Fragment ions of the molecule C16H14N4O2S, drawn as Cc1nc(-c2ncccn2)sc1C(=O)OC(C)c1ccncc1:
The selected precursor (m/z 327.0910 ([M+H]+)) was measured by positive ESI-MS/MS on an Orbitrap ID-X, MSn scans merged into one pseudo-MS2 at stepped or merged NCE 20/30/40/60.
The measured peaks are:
STRONG: m/z 44.979, 178.043, 222.033
MEDIUM: m/z 70.995, 73.011, 97.040, 106.040, 106.065, 134.071, 137.017
WEAK: m/z 83.013, 111.055, 118.053, 176.028, 204.023, 327.091
